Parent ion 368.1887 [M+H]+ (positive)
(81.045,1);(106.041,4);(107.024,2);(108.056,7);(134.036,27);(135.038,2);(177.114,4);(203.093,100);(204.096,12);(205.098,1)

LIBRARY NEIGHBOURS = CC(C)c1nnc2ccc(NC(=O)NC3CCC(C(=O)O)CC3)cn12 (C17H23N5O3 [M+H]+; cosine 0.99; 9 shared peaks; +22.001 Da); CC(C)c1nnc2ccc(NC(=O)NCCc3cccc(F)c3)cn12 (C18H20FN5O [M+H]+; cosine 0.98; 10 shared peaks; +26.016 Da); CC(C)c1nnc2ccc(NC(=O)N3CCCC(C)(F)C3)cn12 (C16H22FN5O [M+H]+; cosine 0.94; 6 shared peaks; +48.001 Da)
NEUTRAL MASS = 367.1808
FORMULA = C20H22FN5O
FRAGMENTS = 203.093 C10H11N4O+, 177.114 C9H13N4+
SMILES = CC(C)c1nnc2ccc(NC(=O)NC3CC(c4cccc(F)c4)C3)cn12
INSTRUMENT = Bruker timsTOF Pro 2
COLLISION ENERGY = 40 eV
CCS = 201.8
